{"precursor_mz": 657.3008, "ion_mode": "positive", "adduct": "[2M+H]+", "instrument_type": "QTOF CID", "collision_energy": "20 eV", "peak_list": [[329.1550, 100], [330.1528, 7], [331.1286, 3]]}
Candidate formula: C15H24N2O4S
